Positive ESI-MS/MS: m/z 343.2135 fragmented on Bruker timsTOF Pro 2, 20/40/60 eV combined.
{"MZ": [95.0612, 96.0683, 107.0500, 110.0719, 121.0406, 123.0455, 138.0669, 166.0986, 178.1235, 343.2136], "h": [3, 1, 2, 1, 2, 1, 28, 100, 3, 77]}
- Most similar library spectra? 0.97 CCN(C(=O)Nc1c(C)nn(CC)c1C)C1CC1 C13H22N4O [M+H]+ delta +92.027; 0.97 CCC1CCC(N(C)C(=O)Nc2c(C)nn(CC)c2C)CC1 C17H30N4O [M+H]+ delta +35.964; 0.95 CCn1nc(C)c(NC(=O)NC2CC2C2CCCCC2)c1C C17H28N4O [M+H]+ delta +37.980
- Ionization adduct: [M+H]+
- Which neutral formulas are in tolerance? C19H26N4O2 (+1.9 ppm), C18H31ClN2O2 (-3.5 ppm), C14H26F4N4O (+5.7 ppm), C16H32F2O3S (+6.4 ppm), C19H31FO2S (+9.8 ppm); 35 CHNOPSFCl formulas within 10 ppm
- Determine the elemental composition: C19H26N4O2
- Annotate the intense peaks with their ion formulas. 178.1235 C11H16NO+; 166.0986 C8H12N3O+; 138.0669 C6H8N3O+
- IHD? 9
- Top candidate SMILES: CCn1nc(C)c(NC(=O)N2Cc3ccccc3OC(C)(C)C2)c1C
- What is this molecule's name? N-(1-ethyl-3,5-dimethyl-1H-pyrazol-4-yl)-2,2-dimethyl-2,3,4,5-tetrahydro-1,4-benzoxazepine-4-carboxamide
